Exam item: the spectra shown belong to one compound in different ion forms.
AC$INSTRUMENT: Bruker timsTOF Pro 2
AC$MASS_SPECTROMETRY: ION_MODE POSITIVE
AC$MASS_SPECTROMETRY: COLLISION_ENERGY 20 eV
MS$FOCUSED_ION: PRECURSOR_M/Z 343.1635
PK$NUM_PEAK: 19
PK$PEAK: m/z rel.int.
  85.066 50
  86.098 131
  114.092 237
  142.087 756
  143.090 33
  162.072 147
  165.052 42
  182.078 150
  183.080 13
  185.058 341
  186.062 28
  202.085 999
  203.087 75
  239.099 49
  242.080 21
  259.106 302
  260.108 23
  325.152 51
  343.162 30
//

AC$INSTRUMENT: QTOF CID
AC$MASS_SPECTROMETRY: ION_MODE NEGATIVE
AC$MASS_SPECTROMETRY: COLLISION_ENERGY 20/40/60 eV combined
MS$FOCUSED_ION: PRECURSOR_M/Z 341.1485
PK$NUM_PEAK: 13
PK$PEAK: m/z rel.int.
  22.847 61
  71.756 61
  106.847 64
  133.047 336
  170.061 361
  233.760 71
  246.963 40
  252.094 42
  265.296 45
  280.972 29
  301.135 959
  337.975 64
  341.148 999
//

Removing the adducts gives 342.1562 from 343.1635 as [M+H]+, 342.1558 from 341.1485 as [M-H]-.
1. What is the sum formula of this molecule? C17H21F3N2O2
2. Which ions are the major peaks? from the [M-H]- precursor, 301.135 C17H18FN2O2-; 170.061 C11H8NO-
3. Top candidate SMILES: C(C)(CC)C(=O)NCC(=O)NC1CC1c1ccccc1C(F)(F)F
